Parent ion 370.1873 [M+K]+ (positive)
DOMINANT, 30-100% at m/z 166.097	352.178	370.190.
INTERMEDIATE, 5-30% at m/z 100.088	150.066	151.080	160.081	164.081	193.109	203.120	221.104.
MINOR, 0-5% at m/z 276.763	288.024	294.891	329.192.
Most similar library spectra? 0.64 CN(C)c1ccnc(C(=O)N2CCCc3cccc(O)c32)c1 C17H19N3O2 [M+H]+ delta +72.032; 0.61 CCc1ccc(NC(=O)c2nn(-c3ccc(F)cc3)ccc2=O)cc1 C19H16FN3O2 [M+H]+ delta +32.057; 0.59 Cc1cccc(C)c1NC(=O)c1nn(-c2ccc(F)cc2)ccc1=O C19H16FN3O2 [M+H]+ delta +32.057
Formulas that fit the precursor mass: C14H29F4N3O (-1.6 ppm), C15H25N9 (+2.6 ppm), C19H29N3O2 (-5.5 ppm), C14H29N5O4 (+6.6 ppm); 10 CHNOPSFCl formulas within 10 ppm
Deduce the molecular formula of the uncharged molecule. C19H29N3O2
Annotated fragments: 352.178 C19H27KN3O+; 221.104 C10H18KN2O+; 193.109 C9H18KN2+; 166.097 C8H12N3O+; 164.081 C8H10N3O+
Structure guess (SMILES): CCOC1CC(NC(=O)N(C)C(C)c2ccncc2)C12CCCC2
Which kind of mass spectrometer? Bruker timsTOF Pro 2
Collision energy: stepped 20/40/60 eV
